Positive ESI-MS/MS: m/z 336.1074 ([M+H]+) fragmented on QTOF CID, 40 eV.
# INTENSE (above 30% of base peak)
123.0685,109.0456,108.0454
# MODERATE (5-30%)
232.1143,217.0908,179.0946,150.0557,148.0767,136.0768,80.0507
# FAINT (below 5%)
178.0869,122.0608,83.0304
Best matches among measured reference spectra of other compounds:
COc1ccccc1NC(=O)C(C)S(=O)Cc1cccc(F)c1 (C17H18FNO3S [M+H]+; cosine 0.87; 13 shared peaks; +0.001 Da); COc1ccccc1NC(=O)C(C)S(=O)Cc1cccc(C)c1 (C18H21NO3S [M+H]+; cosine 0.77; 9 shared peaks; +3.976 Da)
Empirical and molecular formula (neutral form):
C17H18FNO3S
Key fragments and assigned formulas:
179.0946 C10H13NO2+, 109.0456 C7H6F+
Propose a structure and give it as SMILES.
c1ccc(OC)c(NC(=O)C(C)S(=O)Cc2ccccc2F)c1
